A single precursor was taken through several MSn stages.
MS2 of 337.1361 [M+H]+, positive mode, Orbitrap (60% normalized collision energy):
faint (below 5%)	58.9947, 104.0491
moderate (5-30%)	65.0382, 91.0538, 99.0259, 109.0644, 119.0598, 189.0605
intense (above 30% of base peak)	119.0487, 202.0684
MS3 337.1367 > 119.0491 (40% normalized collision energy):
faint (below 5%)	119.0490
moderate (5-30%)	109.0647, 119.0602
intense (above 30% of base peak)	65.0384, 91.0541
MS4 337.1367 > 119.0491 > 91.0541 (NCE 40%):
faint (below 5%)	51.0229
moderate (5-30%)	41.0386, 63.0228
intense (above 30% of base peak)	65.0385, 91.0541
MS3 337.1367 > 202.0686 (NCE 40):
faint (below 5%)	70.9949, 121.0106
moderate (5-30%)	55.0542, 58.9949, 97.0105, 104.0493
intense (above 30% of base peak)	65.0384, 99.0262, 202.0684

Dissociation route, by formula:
C20H21N2OS+ -(C12H14N2S)-> C8H7O+ -(CO)-> C7H7+
C20H21N2OS+ -(C8H9NO)-> C12H12NS+
1. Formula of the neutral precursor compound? C20H20N2OS
2. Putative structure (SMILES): Cc1ccc(C(=O)NCCc2sc(-c3ccccc3)nc2C)cc1
